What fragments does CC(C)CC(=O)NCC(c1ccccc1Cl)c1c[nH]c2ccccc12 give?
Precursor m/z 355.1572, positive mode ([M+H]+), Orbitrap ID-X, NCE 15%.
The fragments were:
#mz	Intensity
254.0726	1000
238.0989	447
154.0414	210
